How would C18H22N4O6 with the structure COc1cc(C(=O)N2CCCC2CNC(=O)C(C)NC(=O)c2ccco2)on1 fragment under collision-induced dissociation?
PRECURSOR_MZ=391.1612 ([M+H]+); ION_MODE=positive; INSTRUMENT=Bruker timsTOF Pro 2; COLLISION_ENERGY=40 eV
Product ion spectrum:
209.093 100
95.013 53
138.055 38
126.019 18
226.119 7
84.081 4
98.025 3
155.046 2
